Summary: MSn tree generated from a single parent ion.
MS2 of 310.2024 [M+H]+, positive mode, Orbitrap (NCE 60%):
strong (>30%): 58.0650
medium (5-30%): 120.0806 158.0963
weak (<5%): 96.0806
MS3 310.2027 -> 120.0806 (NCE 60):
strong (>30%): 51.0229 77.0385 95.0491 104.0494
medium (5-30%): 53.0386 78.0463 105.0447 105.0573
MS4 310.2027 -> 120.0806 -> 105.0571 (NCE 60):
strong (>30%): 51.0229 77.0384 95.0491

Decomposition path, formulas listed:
C18H24N5+ -(C10H14N4)-> C8H10N+ -(CH3)-> C7H7N+
Formula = C18H23N5
Smiles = c1ccc(N2CC3CN(Cc4nnc5n4CCC5)CC3C2)cc1
